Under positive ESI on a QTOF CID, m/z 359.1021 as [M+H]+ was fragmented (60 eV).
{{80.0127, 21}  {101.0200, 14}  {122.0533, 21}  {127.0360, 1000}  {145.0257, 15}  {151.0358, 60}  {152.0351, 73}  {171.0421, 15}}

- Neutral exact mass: 358.0941
- Neutral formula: C16H14F4N2O3
- In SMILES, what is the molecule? O=C(NC(CC(F)(F)F)c1ccc(F)cc1)c1noc2c1COCC2
